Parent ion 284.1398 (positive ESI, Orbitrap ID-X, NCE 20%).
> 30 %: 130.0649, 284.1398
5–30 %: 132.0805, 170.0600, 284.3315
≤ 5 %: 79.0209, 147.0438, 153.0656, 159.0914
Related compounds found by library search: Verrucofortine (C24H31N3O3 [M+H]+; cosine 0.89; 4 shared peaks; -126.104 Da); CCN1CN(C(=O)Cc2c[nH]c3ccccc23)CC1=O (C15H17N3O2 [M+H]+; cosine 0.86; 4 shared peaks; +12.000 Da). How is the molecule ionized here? [M+H]+. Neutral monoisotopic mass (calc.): 283.1321. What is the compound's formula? C16H17N3O2. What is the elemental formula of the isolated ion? C16H18N3O2+. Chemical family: Carboxylic acids and derivatives / Amino acids, peptides, and analogues. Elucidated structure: O=C1NC(Cc2c[nH]c3ccccc23)C(=O)N2CCCC12. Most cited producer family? Trichocomaceae.
